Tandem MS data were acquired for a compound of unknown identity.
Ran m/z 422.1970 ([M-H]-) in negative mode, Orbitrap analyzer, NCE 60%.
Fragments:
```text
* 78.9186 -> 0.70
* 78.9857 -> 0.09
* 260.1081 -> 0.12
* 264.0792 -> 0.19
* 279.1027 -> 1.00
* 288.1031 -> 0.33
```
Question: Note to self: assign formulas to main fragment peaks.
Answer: 288.1031 C19H14NO2-, 279.1027 C18H15O3-, 264.0792 C17H12O3-
Question: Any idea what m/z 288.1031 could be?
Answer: C19H14NO2-
Question: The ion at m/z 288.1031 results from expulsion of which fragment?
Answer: C6H14O3
Question: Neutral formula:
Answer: C25H29NO5
Question: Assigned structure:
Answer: COCCCNC(=O)C(C)Oc1cc(C)cc2oc(=O)c(Cc3ccccc3)c(C)c12
